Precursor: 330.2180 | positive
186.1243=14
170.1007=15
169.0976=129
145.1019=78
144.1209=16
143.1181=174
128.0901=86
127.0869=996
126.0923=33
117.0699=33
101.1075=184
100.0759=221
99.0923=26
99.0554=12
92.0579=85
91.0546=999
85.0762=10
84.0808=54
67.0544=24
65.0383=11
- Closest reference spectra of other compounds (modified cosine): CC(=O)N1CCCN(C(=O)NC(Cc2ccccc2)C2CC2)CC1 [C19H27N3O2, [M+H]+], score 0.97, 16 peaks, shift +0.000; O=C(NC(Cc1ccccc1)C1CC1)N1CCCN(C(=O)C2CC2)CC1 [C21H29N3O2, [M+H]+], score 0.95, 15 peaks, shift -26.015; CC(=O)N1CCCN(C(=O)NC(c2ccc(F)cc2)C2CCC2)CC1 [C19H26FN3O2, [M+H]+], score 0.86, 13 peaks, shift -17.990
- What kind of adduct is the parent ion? [M+H]+
- What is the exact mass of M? 329.2103
- Possible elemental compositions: C19H27N3O2 (+1.2 ppm), C16H28FN3O3 (-2.3 ppm), C16H31ClF3N (+3.1 ppm), C11H28FN5O5 (+10.0 ppm); 20 CHNOPSFCl formulas within 10 ppm
- Neutral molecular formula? C19H27N3O2
- What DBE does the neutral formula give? 8
- Top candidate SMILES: C(C)(=O)N1CCCN(C(=O)NC(CCC=C)c2ccccc2)CC1
- Instrument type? Bruker timsTOF Pro 2
- Which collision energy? 40 eV
- Collision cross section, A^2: 174.9
